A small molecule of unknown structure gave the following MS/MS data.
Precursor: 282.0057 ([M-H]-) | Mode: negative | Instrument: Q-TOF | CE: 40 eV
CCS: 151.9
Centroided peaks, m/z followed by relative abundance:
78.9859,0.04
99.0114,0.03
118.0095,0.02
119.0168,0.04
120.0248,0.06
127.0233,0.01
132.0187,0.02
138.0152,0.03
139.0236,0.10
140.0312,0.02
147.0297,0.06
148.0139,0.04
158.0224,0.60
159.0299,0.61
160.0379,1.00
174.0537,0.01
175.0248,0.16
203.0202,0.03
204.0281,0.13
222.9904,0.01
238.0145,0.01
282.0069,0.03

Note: [M-H]- assumed; M = 282.0057 + 1.0073 = 283.0130 Da.
Of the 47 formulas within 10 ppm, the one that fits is C9H8F3NO4S (+1.3 ppm, RDBE 5).
Proposed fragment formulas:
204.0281 C8H5F3NO2-, loss of CH2O2S
175.0248 C7H4F3NO-, loss of C2H3O3S
160.0379 C7H5F3N-, loss of C2H2O4S
159.0299 C7H4F3N-, loss of C2H3O4S
158.0224 C7H3F3N-, loss of C2H4O4S
What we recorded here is 3-methanesulfonamido-5-(trifluoromethyl)benzoic acid, with formula C9H8F3NO4S and SMILES CS(=O)(=O)Nc1cc(C(=O)O)cc(C(F)(F)F)c1.
